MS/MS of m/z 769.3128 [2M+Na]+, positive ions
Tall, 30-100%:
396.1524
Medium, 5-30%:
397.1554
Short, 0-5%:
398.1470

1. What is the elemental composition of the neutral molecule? C20H24FN3OS
2. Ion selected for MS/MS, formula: C40H48F2N6NaO2S2+
3. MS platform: Bruker timsTOF Pro 2
4. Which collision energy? 40 eV
5. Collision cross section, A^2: 265.1
